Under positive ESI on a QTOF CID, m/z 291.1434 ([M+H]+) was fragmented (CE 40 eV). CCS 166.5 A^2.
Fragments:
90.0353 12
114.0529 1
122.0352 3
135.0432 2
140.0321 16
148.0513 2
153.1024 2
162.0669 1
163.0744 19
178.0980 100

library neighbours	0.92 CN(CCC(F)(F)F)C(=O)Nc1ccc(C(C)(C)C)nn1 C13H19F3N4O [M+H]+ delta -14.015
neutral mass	290.1354
formula	C12H17F3N4O
smiles	CN(CC(F)(F)F)C(=O)Nc1ccc(C(C)(C)C)nn1
